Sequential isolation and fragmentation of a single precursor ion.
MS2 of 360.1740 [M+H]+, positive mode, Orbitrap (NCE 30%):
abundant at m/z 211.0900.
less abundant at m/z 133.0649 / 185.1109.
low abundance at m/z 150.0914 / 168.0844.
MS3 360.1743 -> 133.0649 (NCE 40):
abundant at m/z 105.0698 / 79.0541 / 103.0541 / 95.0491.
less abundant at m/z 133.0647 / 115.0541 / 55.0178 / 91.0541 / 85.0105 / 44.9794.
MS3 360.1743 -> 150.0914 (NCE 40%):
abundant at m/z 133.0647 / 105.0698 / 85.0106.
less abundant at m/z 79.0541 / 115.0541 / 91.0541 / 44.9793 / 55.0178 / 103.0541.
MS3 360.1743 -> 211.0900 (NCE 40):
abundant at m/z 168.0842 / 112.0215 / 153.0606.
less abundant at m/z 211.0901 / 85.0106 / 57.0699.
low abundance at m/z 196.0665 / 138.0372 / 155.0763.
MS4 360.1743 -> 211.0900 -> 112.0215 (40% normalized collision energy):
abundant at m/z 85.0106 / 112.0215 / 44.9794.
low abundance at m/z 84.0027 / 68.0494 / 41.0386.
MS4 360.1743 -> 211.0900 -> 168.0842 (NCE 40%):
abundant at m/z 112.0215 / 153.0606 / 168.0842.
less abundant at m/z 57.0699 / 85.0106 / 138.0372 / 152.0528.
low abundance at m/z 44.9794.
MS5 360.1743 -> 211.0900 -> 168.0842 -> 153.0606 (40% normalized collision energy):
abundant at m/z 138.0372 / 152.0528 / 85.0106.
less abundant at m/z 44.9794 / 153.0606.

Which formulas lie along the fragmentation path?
C19H26N3O2S+ -(C10H17N3OS)-> C9H9O+
C19H26N3O2S+ -(C10H14N2OS)-> C9H12NO+
C19H26N3O2S+ -(C9H11NO)-> C10H15N2OS+ -(C5H9NO)-> C5H6NS+
C19H26N3O2S+ -(C9H11NO)-> C10H15N2OS+ -(CHNO)-> C9H14NS+ -(CH3)-> C8H11NS+
Formula	C19H25N3O2S
Smiles	CC(C)(C)c1nc(CCNC(=O)NC2c3ccccc3CC2O)cs1
